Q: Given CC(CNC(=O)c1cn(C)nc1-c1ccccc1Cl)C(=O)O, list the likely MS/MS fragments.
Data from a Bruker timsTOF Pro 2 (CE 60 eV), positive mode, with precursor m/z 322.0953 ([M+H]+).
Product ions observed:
#;mass/charge;INTENSITY;label
1;111.0000;23.2;C6H4Cl+
2;114.0338;19.7;
3;122.9998;42.7;
4;127.0545;19.9;
5;128.0626;49.6;
6;150.0109;100.0;
7;155.0612;45.1;C10H7N2+
8;156.0673;42.7;
9;163.9905;25.0;
10;178.0060;53.4;
11;183.0559;34.7;C11H7N2O+
12;184.0635;66.2;
13;219.0328;84.5;C11H8ClN2O+
CCS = 168.3
